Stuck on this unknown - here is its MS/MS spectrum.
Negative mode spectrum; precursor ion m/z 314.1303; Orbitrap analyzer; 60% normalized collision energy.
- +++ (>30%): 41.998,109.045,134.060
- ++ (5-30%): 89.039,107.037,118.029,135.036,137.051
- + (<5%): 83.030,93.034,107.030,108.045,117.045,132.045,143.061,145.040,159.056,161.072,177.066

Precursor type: [M-H]-. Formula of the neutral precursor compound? C17H18FN3O2. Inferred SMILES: COc1ccccc1NC(C)C(=O)NN=Cc1ccc(F)cc1.
